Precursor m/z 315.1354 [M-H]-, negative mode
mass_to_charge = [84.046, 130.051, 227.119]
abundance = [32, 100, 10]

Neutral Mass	316.1423
Formula	C17H20N2O4
Precursor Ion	C17H19N2O4-
Rdbe	9
Smiles	Cc1ccc2[nH]cc(CCC(=O)N3CCOC(C(=O)O)C3)c2c1
Name	4-[3-(5-methyl-1H-indol-3-yl)propanoyl]morpholine-2-carboxylic acid
Instrument	Bruker timsTOF Pro 2
Collision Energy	40 eV
Ccs	171.5
